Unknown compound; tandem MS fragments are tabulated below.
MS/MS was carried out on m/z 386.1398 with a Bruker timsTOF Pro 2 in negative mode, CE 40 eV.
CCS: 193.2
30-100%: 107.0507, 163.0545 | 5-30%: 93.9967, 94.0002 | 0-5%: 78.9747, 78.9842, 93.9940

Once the [M+HCOO]- adduct is accounted for, M = 386.1398 - 44.9982 = 341.1416 Da.
10 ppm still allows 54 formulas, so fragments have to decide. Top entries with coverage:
C15H23N3O4S +2.0 ppm, 100%
C11H22F2N5O3P -3.6 ppm, 100%
C16H24FN3S2 +5.9 ppm, 100%
The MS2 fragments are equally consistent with C15H23N3O4S and with C16H24FN3S2; C15H23N3O4S is the formula (+2.0 ppm, RDBE 6).
Key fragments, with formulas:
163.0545 C5H11N2O2S-, loss of C11H13NO4
107.0507 C7H7O-, loss of C9H17N3O5S
93.9967 CH4NO2S-, loss of C15H20N2O4
78.9842 CH3O2S-, loss of C15H21N3O4
78.9747 HNO2S-, loss of C16H23N2O4
Fragments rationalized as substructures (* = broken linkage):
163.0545 *N1CCN(S(C)(=O)=O)CC1
107.0507 *Oc1ccc(C)cc1
93.9967 *N(*)S(C)(=O)=O
78.9842 *S(C)(=O)=O
This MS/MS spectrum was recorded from Cc1ccc(OCCNC(=O)N2CCN(S(C)(=O)=O)CC2)cc1, which has the formula C15H23N3O4S.
Be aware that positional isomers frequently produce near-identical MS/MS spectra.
